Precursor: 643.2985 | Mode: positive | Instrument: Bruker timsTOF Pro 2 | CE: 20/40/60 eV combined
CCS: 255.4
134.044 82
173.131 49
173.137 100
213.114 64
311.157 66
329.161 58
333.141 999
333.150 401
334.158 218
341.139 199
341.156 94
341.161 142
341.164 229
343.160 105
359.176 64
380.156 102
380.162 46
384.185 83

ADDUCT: [2M+Na]+
FORMULA: C16H18N6O
RDBE: 11
NAME: 3-methyl-N-[2-(propylamino)phenyl]-3H-[1,2,3]triazolo[4,5-b]pyridine-6-carboxamide
SMILES: CCCNc1ccccc1NC(=O)c1cnc2c(c1)nnn2C
